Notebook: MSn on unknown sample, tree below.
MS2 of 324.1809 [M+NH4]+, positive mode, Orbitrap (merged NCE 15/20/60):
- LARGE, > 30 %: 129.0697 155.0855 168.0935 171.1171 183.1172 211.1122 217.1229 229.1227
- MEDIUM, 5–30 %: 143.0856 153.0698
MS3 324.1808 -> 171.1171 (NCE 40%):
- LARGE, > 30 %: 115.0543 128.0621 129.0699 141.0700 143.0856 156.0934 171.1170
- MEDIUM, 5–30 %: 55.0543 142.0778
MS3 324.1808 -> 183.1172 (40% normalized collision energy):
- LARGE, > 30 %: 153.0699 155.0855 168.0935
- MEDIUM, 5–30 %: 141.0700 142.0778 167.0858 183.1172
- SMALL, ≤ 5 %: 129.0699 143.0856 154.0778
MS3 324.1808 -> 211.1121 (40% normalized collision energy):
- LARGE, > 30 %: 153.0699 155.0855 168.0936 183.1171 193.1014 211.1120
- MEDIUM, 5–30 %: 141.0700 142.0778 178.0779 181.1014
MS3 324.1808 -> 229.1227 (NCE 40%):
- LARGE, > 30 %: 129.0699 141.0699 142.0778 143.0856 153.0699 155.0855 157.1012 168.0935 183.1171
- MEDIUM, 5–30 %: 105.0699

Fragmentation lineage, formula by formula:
C17H26NO5+ -(C4H11NO5)-> C13H15+
C17H26NO5+ -(C3H11NO5)-> C14H15+
C17H26NO5+ -(C2H11NO4)-> C15H15O+
C17H26NO5+ -(C2H9NO3)-> C15H17O2+
Question: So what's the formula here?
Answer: C17H22O5
Question: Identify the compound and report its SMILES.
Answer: C(C)(=O)OCC1=CC2OC(=O)C(=C)C2CCC(CO)=CCC1
Question: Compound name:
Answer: Perymeniolide
Question: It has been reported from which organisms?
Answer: Perymenium mendezii, Dicoma tomentosa, Dicoma schinzii, Dicoma capensis
